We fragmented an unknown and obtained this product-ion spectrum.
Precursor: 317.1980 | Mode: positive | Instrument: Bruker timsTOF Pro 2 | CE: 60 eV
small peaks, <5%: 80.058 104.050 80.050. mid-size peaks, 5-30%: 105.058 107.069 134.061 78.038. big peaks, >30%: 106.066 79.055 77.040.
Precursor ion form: [M+H]+. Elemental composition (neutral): C17H24N4O2. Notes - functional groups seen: amide; urea; piperidine. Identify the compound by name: (3aR,7aS)-5-(2-cyclopropyl-1H-pyrrole-3-carbonyl)-1-(propan-2-yl)-octahydro-1H-imidazo[4,5-c]pyridin-2-one. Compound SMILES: CC(C)N1C(=O)NC2CN(C(=O)c3cc[nH]c3C3CC3)CCC21.
